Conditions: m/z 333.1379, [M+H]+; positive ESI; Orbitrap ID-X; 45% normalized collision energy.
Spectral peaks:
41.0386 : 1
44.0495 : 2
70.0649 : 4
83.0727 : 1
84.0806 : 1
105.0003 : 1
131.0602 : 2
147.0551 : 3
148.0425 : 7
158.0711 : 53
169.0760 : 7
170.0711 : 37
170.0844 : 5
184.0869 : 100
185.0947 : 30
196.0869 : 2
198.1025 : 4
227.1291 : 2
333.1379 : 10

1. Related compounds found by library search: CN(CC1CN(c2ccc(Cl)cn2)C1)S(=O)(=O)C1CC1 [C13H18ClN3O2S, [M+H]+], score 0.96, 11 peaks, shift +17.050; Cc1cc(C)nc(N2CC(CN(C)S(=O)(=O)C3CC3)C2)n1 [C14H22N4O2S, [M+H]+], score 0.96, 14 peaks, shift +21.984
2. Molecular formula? C16H20N4O2S
3. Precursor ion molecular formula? C16H21N4O2S+
4. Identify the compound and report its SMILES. S(=O)(=O)(C1CC1)N(C)CC1CN(c2cnc3ccccc3n2)C1
